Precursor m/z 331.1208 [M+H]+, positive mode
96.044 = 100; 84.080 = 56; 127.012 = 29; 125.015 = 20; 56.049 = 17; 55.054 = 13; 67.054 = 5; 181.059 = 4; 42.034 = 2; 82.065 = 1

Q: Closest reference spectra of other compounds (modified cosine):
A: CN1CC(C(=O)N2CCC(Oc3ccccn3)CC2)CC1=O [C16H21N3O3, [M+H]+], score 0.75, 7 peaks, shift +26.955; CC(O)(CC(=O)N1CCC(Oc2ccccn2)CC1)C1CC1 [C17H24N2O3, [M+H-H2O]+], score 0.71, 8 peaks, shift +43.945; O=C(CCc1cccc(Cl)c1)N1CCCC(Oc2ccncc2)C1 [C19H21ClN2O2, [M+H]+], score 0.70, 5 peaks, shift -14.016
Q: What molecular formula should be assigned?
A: C18H19ClN2O2
Q: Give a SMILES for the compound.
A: O=C(Cc1ccc(Cl)cc1)N1CCC(Oc2ccncc2)CC1
Q: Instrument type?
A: Orbitrap ID-X
Q: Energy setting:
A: NCE 60%
